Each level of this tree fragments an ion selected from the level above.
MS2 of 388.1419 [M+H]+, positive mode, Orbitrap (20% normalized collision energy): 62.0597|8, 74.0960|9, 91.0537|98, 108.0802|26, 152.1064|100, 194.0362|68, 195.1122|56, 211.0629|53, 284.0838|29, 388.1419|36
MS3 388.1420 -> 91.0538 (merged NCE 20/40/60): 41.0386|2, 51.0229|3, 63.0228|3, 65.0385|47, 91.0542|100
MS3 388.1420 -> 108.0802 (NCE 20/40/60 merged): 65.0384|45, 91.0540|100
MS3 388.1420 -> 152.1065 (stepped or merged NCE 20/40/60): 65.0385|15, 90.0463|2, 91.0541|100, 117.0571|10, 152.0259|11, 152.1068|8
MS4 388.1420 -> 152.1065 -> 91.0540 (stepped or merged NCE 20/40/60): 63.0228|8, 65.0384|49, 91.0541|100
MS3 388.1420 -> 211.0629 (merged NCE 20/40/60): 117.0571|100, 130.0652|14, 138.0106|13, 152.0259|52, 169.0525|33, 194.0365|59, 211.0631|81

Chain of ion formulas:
C20H23ClN3O3+ -(C13H16ClN3O3)-> C7H7+
C20H23ClN3O3+ -(C13H13ClN2O3)-> C7H10N+
C20H23ClN3O3+ -(C11H9ClN2O2)-> C9H14NO+ -(C2H7NO)-> C7H7+
C20H23ClN3O3+ -(C10H11NO2)-> C10H12ClN2O+
Formula:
C20H22ClN3O3
Structure, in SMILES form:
O=C(NC1CC(=O)N(c2ccc(Cl)cc2)C1)N(CCO)Cc1ccccc1
